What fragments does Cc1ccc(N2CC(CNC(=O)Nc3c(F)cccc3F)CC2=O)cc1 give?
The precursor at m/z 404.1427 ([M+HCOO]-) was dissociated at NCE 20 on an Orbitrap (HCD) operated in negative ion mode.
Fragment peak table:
44.9977=0.03|128.0310=0.84|229.0972=0.07 = C13H13N2O2-|338.1301=0.08 = C19H17FN3O2-|358.1361=1.00 = C19H18F2N3O2-
